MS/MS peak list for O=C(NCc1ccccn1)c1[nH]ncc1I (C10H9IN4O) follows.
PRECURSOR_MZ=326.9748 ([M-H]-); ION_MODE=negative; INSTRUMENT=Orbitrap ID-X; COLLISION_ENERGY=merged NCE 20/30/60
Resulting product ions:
65.0139 (int. 13) 126.9041 (int. 84) 165.9148 (int. 31) 192.9258 (int. 100) 326.9732 (int. 26)
